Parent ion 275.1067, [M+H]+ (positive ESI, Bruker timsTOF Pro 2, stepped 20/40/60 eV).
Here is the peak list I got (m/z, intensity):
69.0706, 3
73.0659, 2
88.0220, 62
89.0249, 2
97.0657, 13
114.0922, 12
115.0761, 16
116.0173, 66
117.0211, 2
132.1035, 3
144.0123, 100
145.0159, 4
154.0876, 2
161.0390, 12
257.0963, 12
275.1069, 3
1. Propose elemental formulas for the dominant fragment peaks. 144.0123 C5H6NO2S+, 116.0173 C4H6NOS+, 88.0220 C3H6NS+
2. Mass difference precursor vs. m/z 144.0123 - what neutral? C6H13NO2
3. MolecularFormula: C11H18N2O4S
4. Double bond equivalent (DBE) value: 4
5. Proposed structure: CC(C)(CCC(=O)O)NC(=O)CN1CSCC1=O
6. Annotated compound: 4-methyl-4-[2-(4-oxo-1,3-thiazolidin-3-yl)acetamido]pentanoic acid
